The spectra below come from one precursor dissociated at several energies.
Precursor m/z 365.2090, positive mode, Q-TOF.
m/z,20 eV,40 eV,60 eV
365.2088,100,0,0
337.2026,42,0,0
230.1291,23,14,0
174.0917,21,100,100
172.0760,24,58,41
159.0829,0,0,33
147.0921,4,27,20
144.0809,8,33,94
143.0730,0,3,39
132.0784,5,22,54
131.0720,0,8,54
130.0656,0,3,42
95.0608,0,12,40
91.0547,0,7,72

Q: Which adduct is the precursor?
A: [M+H]+
Q: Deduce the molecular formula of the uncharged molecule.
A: C20H24N6O
Q: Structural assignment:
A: Cc1cccc(-n2nnc(C(=O)N3CCCC(c4cc(C)n[nH]4)C3)c2C)c1
